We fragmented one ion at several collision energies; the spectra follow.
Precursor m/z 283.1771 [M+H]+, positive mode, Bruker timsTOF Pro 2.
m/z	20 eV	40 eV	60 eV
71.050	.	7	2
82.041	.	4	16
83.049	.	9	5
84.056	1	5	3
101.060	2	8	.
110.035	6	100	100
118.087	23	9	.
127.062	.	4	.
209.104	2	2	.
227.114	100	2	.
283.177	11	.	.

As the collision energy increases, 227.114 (C9H15N4O3+) gives way to 110.035 (C4H4N3O+) as the dominant ion.
Top-ranked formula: C13H22N4O3. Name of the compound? 3-(1-tert-butyl-1H-pyrazol-4-yl)-1-[3-(hydroxymethyl)oxolan-3-yl]urea. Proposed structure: CC(C)(C)n1cc(NC(=O)NC2(CO)CCOC2)cn1.
